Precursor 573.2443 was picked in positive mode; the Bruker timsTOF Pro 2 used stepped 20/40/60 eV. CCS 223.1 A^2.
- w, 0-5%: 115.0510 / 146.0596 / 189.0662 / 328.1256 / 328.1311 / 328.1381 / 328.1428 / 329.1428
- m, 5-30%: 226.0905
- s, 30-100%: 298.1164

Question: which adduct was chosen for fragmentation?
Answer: [2M+Na]+
Question: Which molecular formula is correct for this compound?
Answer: C14H17N3O3
Question: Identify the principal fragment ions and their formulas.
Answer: 298.1164 C14H17N3NaO3+
Question: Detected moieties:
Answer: amide; methoxy; benzene ring; pyrazole
Question: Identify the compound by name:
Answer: N-[2-(3,4-dimethoxyphenyl)ethyl]-1H-pyrazole-3-carboxamide
Question: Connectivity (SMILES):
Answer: O(C)c1ccc(CCNC(=O)c2cc[nH]n2)cc1OC
